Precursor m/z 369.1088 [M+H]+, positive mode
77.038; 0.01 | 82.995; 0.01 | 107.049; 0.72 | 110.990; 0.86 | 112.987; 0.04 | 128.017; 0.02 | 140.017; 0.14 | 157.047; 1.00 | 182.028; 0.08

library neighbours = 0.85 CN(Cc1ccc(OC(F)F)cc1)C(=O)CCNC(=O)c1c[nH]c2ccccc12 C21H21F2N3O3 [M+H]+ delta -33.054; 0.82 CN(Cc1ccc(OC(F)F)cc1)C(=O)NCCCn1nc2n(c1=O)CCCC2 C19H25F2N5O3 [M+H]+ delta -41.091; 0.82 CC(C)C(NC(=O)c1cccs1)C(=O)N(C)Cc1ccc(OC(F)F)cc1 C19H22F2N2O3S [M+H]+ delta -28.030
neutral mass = 368.1006
candidate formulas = C17H18F2N2O3S (+2.5 ppm), C13H18F2N2O8 (-4.3 ppm), C16H21Cl2F3N2 (-5.1 ppm), C15H18FN4O4P (-9.4 ppm); 138 CHNOPSFCl formulas within 10 ppm
formula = C17H18F2N2O3S
fragments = 157.047 C8H7F2O+; 140.017 C6H6NOS+; 110.990 C5H3OS+; 107.049 C7H7O+
diagnostic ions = 107.049 = hydroxybenzyl
rdbe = 9
smiles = CN(Cc1ccc(OC(F)F)cc1)C(=O)CCNC(=O)c1ccsc1
instrument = Bruker timsTOF Pro 2
collision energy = 40 eV
ccs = 188.4
